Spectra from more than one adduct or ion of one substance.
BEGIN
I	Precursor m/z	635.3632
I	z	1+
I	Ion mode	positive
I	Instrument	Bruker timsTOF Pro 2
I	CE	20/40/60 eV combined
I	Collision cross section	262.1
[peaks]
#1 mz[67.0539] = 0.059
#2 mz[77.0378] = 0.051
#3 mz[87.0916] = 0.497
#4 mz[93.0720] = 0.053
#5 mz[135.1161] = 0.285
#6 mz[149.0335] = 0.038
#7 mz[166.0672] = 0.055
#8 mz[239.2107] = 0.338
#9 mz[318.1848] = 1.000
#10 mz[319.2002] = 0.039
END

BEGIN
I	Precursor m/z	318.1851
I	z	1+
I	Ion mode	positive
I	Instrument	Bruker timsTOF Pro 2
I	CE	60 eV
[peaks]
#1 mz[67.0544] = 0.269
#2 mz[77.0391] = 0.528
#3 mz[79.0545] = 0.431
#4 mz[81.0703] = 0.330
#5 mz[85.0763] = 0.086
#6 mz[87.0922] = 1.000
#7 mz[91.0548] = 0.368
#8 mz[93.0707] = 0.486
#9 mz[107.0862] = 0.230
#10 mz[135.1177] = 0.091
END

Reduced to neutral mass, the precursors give 317.1780 from 635.3632 as [2M+H]+, 317.1778 from 318.1851 as [M+H]+.
FORMULA: C14H27N3O3S
FRAGMENTS: from the [2M+H]+ precursor, 318.1848 C14H28N3O3S+, 239.2107 C14H27N2O+, 135.1161 C10H15+, 87.0916 C4H11N2+, 67.0539 C5H7+
SMILES: NS(=O)(=O)N1CCN(C(=O)CCCC2CCCCC2)CC1
NAME: 4-(4-cyclohexylbutanoyl)piperazine-1-sulfonamide
